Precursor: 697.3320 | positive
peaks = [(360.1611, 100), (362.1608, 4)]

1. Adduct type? [2M+Na]+
2. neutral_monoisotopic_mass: 337.1712
3. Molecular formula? C18H27NO3S
4. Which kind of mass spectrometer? Bruker timsTOF Pro 2
5. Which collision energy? 40 eV
6. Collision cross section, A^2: 271.9
